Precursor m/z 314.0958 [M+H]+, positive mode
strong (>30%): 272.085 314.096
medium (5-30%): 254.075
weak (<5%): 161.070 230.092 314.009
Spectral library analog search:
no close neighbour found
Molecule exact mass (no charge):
313.0885
Write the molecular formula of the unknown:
C16H15N3O2S
Translate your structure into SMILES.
N(C(C)=O)=c1n(C)c2ccccc2n1CC(=O)c1cccs1
MS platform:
Orbitrap ID-X
CE:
NCE 20%
